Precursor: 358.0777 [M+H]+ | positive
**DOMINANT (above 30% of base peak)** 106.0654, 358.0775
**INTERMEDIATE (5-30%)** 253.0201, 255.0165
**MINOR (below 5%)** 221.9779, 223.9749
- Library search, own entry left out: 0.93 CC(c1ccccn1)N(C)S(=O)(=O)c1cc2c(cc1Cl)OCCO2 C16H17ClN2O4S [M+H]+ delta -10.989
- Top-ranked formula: C18H16ClN3OS
- Annotation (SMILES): c1ccnc(CCN(C)C(=O)c2csc(-c3ccc(Cl)cc3)n2)c1
- Instrument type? Bruker timsTOF Pro 2
- CE: 20 eV
- CCS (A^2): 187.1
